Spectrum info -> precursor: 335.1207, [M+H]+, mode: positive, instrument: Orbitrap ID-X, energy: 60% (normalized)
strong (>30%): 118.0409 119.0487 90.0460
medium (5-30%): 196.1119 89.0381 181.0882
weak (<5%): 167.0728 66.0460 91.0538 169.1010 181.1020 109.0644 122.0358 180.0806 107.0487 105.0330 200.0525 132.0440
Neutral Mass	334.1140
Precursor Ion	C20H19N2OS+
Fragments	196.1119 C14H14N+; 119.0487 C8H7O+; 118.0409 C8H6O+; 90.0460 C7H6+; 89.0381 C7H5+
Diagnostic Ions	91.0538 = benzyl/tropylium
Formula	C20H18N2OS
Rdbe	13
Groups	amide, thioether, benzene ring, pyridine
Smiles	Cc1ccc(NC(=O)c2ccc(CSc3ccccn3)cc2)cc1
